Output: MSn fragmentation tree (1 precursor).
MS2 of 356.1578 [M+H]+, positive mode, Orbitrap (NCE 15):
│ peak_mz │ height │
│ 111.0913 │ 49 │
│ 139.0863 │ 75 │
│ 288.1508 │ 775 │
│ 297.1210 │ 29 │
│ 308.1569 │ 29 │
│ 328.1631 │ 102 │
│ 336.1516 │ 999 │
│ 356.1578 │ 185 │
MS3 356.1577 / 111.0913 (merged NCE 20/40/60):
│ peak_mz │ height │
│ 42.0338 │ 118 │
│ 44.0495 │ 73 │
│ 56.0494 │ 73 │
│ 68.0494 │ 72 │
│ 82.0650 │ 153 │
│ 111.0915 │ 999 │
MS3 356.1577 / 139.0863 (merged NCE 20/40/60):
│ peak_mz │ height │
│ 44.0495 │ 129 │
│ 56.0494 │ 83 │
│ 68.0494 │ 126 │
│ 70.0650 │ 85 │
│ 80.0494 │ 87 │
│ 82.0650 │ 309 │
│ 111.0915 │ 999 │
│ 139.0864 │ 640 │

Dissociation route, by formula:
C17H21F3N3O2+, minus C11H10F3NO2 gives C6H11N2+
C17H21F3N3O2+, minus C10H10F3NO gives C7H11N2O+
1. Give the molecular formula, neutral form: C17H20F3N3O2
2. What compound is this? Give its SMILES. O=C1CN(C2CN(C(=O)CCc3ccc(C(F)(F)F)cc3)C2)CCN1
3. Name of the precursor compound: 4-(1-{3-[4-(trifluoromethyl)phenyl]propanoyl}azetidin-3-yl)piperazin-2-one
